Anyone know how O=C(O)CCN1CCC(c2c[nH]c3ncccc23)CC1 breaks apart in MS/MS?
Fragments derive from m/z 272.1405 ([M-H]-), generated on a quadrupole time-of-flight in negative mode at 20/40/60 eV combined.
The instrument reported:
# + <5%
156.0696 [C10H8N2-] 169.0772 [C11H9N2-]
# ++ 5-30%
198.1029 [C12H12N3-]
# +++ >30%
143.0623 [C9H7N2-] 200.1202 [C12H14N3-] 272.1397 [C15H18N3O2-]
Ion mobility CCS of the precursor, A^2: 169.5
